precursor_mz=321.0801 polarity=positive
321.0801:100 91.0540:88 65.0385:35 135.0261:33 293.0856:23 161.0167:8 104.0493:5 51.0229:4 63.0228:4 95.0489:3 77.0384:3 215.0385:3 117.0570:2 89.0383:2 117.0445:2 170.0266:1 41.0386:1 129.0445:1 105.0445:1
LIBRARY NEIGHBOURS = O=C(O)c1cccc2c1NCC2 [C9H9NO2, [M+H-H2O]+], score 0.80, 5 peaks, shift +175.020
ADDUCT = [M+H]+
NEUTRAL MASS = 320.0732
FORMULA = C17H12N4OS
FRAGMENTS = 293.0856 C16H13N4S+; 91.0540 C7H7+
SMILES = c1cccc(Cc2nn3c(=O)c(-c4ccccc4)nnc3s2)c1
INSTRUMENT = Orbitrap ID-X, MSn scans merged into one pseudo-MS2
COLLISION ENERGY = NCE 20/40/45/60 merged
